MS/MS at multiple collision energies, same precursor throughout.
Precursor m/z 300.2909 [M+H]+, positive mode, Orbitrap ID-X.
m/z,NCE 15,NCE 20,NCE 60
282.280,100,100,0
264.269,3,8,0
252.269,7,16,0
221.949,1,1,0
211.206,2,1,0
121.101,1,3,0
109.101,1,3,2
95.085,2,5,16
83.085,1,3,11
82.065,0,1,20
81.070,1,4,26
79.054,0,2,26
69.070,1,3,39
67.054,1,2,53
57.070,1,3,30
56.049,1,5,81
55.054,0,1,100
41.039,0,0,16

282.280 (C18H36NO+) is most intense at low collision energy but is overtaken by 55.054 (C4H7+) at high collision energy.
Fragments	282.280 C18H36NO+; 252.269 C17H34N+; 95.085 C7H11+; 83.085 C6H11+; 82.065 C5H8N+; 81.070 C6H9+; 79.054 C6H7+; 69.070 C5H9+
Formula	C18H37NO2
Class	Amines
Smiles	CCCCCCCCCCCCCC=CC(O)C(N)CO
Name	sphingosine
